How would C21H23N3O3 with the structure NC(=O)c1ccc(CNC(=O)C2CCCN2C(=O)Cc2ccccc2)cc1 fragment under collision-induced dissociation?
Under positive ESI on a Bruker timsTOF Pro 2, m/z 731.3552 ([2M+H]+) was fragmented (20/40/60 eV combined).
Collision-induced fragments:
strong (>30%): 188.1076 216.1029 366.1819
medium (5-30%): 70.0651 248.1419 349.1542
weak (<5%): 303.0580
CCS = 259.8
